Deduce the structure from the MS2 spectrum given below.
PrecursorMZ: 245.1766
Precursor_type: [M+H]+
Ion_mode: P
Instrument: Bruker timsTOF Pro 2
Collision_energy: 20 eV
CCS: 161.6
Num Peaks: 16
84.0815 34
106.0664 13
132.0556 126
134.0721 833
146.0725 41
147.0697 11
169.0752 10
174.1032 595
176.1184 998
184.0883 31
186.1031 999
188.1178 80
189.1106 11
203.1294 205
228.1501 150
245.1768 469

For [M+H]+ the neutral molecule weighs 245.1766 - 1.0073 = 244.1693.
Filtering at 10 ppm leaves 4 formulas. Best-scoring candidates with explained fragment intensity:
C14H20N4 +2.2 ppm, 98%
C11H21FN4O -2.5 ppm, 6%
C13H24O4 +7.6 ppm, 5%
Fragment-based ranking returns C14H20N4; error = +2.2 ppm, RDBE = 7.
The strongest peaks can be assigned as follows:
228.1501 C14H18N3+, loss of ammonia (H3N)
203.1294 C11H15N4+, loss of propene (C3H6)
186.1031 C11H12N3+, loss of C3H9N
176.1184 C10H14N3+, loss of C4H7N
174.1032 C10H12N3+, loss of C4H9N
134.0721 C7H8N3+, loss of C7H13N
132.0556 C7H6N3+, loss of C7H15N
These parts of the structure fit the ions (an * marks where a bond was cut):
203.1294 *CNCc1cnc2c(cnn2C(C)C)c1
176.1184 *Cc1cnc2c(cnn2C(C)C)c1
174.1032 *Cc1cnc2c(cnn2C(C)C)c1
134.0721 *Cc1cnc2c(cnn2*)c1
Record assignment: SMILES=C=C(C)CNCc1cnc2c(cnn2C(C)C)c1; formula=C14H20N4
